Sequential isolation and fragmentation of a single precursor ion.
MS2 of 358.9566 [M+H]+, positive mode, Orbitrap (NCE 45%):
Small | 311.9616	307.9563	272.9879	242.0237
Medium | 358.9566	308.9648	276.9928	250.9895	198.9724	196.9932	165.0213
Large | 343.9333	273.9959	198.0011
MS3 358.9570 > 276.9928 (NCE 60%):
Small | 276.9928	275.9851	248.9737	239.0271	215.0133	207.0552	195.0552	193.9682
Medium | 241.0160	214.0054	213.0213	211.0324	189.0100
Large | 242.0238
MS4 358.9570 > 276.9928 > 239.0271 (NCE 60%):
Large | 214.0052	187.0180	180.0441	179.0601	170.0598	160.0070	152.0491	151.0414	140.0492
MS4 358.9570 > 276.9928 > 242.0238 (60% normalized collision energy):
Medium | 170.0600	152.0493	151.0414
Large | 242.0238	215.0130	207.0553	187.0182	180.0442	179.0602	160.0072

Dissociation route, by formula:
C14H10Cl3N2OS+ -(CH3ClS)-> C13H7Cl2N2O+ -(Cl)-> C13H7ClN2O+
{"formula": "C14H9Cl3N2OS", "smiles": "CSc1nc2cc(Oc3cccc(Cl)c3Cl)c(Cl)cc2[nH]1", "name": "Triclabendazole"}
